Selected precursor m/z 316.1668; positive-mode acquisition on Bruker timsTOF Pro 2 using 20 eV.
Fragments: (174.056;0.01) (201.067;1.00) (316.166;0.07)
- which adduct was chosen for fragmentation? [M+H]+
- Neutral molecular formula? C17H21N3O3
- Elemental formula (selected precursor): C17H22N3O3+
- Assign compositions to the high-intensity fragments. 201.067 C11H9N2O2+
- Structure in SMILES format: CC1COCCN(C(=O)c2ccccc2Oc2cnn(C)c2)C1
